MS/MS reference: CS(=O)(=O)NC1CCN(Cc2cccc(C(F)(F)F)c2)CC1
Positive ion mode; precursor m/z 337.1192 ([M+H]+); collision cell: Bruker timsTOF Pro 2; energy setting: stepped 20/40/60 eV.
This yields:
109.0453 <0.160>, 119.0297 <0.022>, 139.0359 <0.022>, 159.0422 <1.000>, 242.1156 <0.388>, 337.1198 <0.594>
CCS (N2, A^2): 171.6
